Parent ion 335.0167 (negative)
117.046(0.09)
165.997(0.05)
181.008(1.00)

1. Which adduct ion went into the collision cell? [M-H]-
2. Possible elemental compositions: C14H12N2O4S2 (+0.4 ppm), C7H18ClN4O3PS2 (-2.0 ppm), C12H14FO6PS (+2.1 ppm), C11H10F2N2O6S (+3.6 ppm), C11H5FN6O6 (-4.4 ppm); 59 CHNOPSFCl formulas within 5 ppm
3. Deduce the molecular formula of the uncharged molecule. C14H12N2O4S2
4. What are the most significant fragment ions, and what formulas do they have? 181.008 C7H5N2O2S-; 165.997 C7H4NO2S-
5. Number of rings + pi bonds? 10
6. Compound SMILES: N#Cc1cccc(S(=O)(=O)NC(CC(=O)O)c2ccsc2)c1
7. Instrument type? Orbitrap ID-X
8. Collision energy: 30% (normalized)
